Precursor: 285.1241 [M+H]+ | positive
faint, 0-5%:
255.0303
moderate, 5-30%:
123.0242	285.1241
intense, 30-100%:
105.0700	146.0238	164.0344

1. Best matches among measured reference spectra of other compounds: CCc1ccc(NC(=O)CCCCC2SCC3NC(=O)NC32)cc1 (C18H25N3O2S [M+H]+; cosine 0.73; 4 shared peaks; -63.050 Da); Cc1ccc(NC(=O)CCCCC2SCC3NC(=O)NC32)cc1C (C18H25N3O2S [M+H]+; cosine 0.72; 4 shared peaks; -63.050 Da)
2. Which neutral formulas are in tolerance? C9H16N8OS (+0.2 ppm), C9H22ClN4O2P (-0.2 ppm), C16H16N2O3 (+2.6 ppm), C14H21O4P (-3.2 ppm), C14H18F2N2S (+3.3 ppm); 14 CHNOPSFCl formulas within 5 ppm
3. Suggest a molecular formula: C16H16N2O3
4. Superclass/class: Benzenoids > Benzene and substituted derivatives > Benzoic acids and derivatives
5. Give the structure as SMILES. O=C(NO)c1cccc(C(=O)NCCc2ccccc2)c1
6. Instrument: Orbitrap ID-X
7. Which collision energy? 20% (normalized)
